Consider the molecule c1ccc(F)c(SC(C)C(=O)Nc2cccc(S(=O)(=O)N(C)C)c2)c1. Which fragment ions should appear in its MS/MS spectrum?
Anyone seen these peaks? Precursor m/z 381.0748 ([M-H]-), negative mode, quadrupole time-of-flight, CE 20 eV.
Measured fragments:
127.0025:28[C6H4FS-] 200.0393:7 216.0162:7[C8H10NO2S2-] 307.0593:6 333.0751:18 346.0454:100[C16H14N2O3S2-] 361.0688:99[C17H17N2O3S2-] 381.0750:54[C17H18FN2O3S2-]
CCS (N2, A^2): 187.3
